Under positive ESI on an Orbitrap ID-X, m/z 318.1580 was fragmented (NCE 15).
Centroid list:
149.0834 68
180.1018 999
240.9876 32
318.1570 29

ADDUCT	[M]+
NEUTRAL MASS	318.1580
PRECURSOR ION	C17H22N2O4+
FRAGMENTS	180.1018 C10H14NO2+, 149.0834 C9H11NO+
FORMULA	C17H22N2O4
RDBE	8
CLASS	Benzenoids > Phenol ethers > Aminophenyl ethers
GROUPS	methoxy; aniline nitrogen; benzene ring
SMILES	COc1cc(N)ccc1OCCCOc1ccc(N)cc1OC
